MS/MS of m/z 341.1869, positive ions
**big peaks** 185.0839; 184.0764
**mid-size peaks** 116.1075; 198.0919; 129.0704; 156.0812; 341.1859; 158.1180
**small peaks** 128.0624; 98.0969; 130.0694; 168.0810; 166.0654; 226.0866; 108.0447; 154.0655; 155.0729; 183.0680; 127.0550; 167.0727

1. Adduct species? [M+H]+
2. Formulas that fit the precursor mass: C17H25FN2O4 (-0.6 ppm), C20H24N2O3 (+2.7 ppm), C14H26F2N2O5 (-4.0 ppm), C15H33ClN2S2 (+6.6 ppm), C13H29FN4OS2 (+8.6 ppm); 42 CHNOPSFCl formulas within 10 ppm
3. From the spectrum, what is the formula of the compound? C20H24N2O3
4. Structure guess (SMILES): CC1CN(C(=O)COc2ccc(Nc3ccccc3)cc2)CC(C)O1
5. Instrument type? Bruker timsTOF Pro 2
6. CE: stepped 20/40/60 eV
7. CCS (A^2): 195.0
